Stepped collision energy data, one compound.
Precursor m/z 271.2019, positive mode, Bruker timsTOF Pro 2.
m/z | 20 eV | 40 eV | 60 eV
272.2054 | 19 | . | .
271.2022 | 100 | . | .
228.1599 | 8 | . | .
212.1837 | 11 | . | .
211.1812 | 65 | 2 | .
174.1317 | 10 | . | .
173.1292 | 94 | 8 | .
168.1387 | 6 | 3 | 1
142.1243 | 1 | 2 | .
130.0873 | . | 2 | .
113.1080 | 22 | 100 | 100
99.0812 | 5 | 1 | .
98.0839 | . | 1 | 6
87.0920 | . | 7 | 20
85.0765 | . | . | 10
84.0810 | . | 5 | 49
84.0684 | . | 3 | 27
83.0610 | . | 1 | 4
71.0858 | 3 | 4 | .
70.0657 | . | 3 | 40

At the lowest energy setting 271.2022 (C14H27N2O3+) is the base peak; at the highest, 113.1080 (C6H13N2+) is.
adduct	[M+H]+
fragments	211.1812 C12H23N2O+, 173.1292 C8H17N2O2+, 113.1080 C6H13N2+, 87.0920 C4H11N2+, 84.0810 C5H10N+, 84.0684 C4H8N2+, 70.0657 C4H8N+
formula	C14H26N2O3
name	3-[4-(3-methylpentanoyl)piperazin-1-yl]butanoic acid
smiles	CCC(C)CC(=O)N1CCN(C(C)CC(=O)O)CC1
